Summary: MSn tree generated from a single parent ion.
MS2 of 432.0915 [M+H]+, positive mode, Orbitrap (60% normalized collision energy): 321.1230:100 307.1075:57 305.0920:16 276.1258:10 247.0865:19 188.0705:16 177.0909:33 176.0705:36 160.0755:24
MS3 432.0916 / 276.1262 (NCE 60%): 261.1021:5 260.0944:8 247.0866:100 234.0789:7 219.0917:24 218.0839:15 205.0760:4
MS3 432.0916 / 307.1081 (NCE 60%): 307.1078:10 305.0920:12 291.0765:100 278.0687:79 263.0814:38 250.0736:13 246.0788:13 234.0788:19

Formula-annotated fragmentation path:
C20H23BrN3O3+, minus C2H7BrNO2 gives C18H16N2O+
C20H23BrN3O3+, minus C2H8BrN gives C18H15N2O3+
FORMULA	C20H22BrN3O3
SMILES	N1=C(c2ccc(Br)cc2)c2cc(OC)c(OC)cc2CC(C)N1C(=O)NC
